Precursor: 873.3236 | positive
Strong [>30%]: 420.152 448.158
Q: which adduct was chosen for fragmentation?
[2M+Na]+
Molecular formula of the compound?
C19H22F3N5O3
RDBE:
10
Instrument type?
Bruker timsTOF Pro 2
Energy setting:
stepped 20/40/60 eV
Collision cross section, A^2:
272.3
